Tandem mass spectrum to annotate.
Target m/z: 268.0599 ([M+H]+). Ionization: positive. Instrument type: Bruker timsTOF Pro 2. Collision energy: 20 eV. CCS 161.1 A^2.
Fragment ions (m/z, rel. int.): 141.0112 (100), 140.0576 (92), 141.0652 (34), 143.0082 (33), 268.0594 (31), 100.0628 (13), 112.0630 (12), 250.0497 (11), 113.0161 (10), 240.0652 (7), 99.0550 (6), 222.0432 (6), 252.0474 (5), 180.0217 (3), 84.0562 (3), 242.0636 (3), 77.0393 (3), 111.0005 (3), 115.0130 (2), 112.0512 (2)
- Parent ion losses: H2O (water) to 250.0497
- Molecular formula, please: C10H10ClN5O2
- Substructures: amide; benzene ring; aryl chloride
- Resolved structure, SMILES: Cn1nnc(NC(=O)COc2ccc(Cl)cc2)n1
- Putative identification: 2-(4-chlorophenoxy)-N-(2-methyl-2H-1,2,3,4-tetrazol-5-yl)acetamide
